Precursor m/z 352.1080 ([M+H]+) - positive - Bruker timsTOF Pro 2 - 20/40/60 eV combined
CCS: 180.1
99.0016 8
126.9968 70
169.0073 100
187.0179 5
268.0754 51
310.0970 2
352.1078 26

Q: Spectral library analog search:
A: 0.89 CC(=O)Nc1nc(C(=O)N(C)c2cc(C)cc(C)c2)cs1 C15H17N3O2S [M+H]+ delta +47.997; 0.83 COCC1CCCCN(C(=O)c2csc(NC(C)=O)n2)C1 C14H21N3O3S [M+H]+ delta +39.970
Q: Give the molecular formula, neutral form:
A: C14H17N5O4S
Q: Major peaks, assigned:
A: 268.0754 C11H14N3O3S+, 169.0073 C6H5N2O2S+, 126.9968 C4H3N2OS+, 99.0016 C3H3N2S+
Q: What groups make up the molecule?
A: amide, methoxy, pyrrolidine, thiazole
Q: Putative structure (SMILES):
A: COC1CC(c2nc(C)no2)N(C(=O)c2csc(NC(C)=O)n2)C1
Q: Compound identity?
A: N-{4-[(2R,4S)-4-methoxy-2-(3-methyl-1,2,4-oxadiazol-5-yl)pyrrolidine-1-carbonyl]-1,3-thiazol-2-yl}acetamide
